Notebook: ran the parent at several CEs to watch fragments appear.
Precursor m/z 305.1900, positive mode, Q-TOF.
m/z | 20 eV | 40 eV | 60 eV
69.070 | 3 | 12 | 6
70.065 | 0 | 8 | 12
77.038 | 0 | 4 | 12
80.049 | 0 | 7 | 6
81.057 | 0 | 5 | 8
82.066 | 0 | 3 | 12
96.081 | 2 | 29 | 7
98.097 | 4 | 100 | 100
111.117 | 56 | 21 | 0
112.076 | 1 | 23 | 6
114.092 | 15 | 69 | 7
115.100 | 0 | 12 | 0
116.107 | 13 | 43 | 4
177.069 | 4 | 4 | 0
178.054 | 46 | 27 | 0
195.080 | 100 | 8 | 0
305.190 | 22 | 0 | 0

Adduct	[M+H]+
Fragments	178.054 C6H12NO3S+, 116.107 C6H14NO+, 115.100 C6H13NO+, 114.092 C6H12NO+, 112.076 C6H10NO+, 111.117 C8H15+, 98.097 C6H12N+, 96.081 C6H10N+
Formula	C14H28N2O3S
Smiles	CC1C(C)CCCC1NS(=O)(=O)N1CC(C)OC(C)C1
